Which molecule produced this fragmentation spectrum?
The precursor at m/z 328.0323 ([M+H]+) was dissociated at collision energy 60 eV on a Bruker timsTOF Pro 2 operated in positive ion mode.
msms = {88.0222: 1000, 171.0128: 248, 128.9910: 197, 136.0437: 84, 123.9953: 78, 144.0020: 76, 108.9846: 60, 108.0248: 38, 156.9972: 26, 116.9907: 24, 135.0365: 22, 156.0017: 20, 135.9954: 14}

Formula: C13H11ClFN3O2S
Smiles: CC(=O)N1CSCC1c1nc(-c2cccc(Cl)c2F)no1
